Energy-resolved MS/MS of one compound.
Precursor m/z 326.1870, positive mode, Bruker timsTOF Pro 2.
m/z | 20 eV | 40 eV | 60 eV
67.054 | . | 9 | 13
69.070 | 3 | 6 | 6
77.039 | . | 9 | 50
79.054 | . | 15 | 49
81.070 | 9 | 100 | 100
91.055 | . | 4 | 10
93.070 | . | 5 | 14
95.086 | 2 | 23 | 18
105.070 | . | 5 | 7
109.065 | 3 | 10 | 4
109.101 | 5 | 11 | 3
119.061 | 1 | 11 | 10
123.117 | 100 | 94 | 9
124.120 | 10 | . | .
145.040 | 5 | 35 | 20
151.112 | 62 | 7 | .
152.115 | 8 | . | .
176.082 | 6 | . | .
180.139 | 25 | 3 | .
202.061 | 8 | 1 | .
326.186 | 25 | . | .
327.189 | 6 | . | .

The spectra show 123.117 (C9H15+) as the strongest signal at low energy, with 81.070 (C6H9+) taking its place at high energy.
What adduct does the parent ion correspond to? [M+H]+. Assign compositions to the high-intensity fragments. 180.139 C11H18NO+; 151.112 C10H15O+; 145.040 C8H5N2O+; 123.117 C9H15+; 119.061 C7H7N2+; 109.101 C8H13+; 95.086 C7H11+; 93.070 C7H9+. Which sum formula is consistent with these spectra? C19H23N3O2. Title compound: 2,2-dimethyl-3-(2-methylprop-1-en-1-yl)-N-[(3-phenyl-1,2,4-oxadiazol-5-yl)methyl]cyclopropane-1-carboxamide. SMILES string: CC(C)=CC1C(C(=O)NCc2nc(-c3ccccc3)no2)C1(C)C.
